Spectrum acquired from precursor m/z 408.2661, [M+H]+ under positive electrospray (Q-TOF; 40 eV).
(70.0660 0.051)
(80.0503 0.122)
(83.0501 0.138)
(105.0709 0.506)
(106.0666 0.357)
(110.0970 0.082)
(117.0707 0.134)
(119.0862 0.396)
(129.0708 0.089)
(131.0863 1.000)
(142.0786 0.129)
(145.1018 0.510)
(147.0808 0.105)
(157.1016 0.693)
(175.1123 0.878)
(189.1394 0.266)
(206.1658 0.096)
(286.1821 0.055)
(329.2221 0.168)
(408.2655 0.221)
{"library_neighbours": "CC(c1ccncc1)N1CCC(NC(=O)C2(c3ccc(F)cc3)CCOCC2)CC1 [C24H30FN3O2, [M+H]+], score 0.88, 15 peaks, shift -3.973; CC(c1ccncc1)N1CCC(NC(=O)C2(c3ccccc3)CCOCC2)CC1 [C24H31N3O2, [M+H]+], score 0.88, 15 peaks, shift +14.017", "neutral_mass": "407.2573", "formula": "C25H33N3O2", "fragments": "189.1394 C12H17N2+; 175.1123 C12H15O+; 157.1016 C12H13+; 145.1018 C11H13+; 131.0863 C10H11+; 119.0862 C9H11+; 106.0666 C7H8N+; 105.0709 C8H9+", "smiles": "Cc1ccccc1C1(C(=O)NC2CCN(C(C)c3ccncc3)CC2)CCOCC1", "name": "4-(2-methylphenyl)-N-{1-[1-(pyridin-4-yl)ethyl]piperidin-4-yl}oxane-4-carboxamide"}
